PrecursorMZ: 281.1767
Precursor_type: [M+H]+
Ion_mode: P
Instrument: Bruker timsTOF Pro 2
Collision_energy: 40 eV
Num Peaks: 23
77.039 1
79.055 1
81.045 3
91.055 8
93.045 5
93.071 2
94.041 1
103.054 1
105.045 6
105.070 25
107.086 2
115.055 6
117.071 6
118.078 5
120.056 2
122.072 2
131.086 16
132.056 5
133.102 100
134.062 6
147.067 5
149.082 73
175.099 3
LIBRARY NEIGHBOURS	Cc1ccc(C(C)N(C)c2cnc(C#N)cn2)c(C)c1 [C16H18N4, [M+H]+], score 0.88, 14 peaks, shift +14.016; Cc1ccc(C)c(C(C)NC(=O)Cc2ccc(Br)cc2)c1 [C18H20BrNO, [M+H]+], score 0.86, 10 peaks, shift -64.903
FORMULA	C17H20N4
NAME	2-{[1-(2,4-dimethylphenyl)ethyl](methyl)amino}-6-methylpyrimidine-4-carbonitrile
SMILES	Cc1ccc(C(C)N(C)c2nc(C)cc(C#N)n2)c(C)c1
